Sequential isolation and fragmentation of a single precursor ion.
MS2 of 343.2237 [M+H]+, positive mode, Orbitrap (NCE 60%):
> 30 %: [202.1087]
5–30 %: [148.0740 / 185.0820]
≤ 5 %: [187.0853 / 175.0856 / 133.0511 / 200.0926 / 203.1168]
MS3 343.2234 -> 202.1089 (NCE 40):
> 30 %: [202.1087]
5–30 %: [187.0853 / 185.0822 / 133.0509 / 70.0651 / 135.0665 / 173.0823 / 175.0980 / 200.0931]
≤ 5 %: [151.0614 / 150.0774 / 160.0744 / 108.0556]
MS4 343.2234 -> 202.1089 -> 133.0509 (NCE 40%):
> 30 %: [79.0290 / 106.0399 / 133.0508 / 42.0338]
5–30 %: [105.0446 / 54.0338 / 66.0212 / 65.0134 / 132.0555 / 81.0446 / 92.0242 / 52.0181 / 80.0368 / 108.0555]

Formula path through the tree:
C18H27N6O+ -(C8H15NO)-> C10H12N5+ -(C4H7N)-> C6H5N4+
Which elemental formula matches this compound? C18H26N6O. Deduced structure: Cn1cnc2c(N3CCCC3C(=O)NCC3CCCCC3)ncnc21.
